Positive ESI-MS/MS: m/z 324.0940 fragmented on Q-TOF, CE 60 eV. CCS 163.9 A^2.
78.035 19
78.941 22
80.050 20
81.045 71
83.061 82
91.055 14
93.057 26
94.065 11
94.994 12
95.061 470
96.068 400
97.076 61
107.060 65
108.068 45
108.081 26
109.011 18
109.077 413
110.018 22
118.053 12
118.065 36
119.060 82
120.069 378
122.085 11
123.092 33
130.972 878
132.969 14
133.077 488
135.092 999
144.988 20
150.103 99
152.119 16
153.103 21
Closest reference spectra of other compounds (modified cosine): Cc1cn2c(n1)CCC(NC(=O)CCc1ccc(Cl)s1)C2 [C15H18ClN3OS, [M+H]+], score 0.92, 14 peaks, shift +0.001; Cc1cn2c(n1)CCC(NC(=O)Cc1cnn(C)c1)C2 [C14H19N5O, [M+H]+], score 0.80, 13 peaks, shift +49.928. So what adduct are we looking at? [M+H]+. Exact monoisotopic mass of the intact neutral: 323.0859. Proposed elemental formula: C15H18ClN3OS. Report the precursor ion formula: C15H19ClN3OS+. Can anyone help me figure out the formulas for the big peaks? 150.103 C8H12N3+, 135.092 C8H11N2+, 133.077 C8H9N2+, 130.972 C5H4ClS+, 120.069 C7H8N2+, 109.077 C6H9N2+, 96.068 C5H8N2+, 95.061 C5H7N2+. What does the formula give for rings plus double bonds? 8. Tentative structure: Cc1cn2c(n1)CCC(NC(=O)CCc1cc(Cl)cs1)C2.
